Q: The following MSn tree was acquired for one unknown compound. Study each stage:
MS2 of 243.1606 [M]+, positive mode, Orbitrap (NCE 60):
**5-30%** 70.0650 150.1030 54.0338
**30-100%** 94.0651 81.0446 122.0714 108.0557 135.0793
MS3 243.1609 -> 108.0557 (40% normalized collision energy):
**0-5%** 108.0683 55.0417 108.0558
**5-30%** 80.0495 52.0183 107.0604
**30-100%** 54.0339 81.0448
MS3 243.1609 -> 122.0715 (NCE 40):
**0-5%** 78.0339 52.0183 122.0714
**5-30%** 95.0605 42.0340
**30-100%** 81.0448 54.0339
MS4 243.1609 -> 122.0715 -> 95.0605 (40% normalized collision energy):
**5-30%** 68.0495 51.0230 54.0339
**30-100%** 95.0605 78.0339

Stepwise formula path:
C14H19N4+ -(C9H13N)-> C5H6N3+
C14H19N4+ -(C8H11N)-> C6H8N3+ -(CHN)-> C5H7N2+
What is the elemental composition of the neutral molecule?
C14H19N4+
Inferred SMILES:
CCCc1ncc(C[n+]2ccccc2C)c(N)n1
So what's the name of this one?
amprolium
